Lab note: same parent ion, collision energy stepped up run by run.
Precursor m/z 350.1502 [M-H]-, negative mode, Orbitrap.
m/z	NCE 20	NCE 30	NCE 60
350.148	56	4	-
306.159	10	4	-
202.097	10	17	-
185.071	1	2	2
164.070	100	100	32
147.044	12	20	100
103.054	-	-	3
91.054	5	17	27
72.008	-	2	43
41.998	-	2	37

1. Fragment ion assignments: 202.097 C11H12N3O-; 164.070 C9H10NO2-; 41.998 CNO-
2. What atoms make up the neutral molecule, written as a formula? C20H21N3O3
3. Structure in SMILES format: Cn1cnc2cc(CCC(=O)NC(Cc3ccccc3)C(=O)O)ccc21
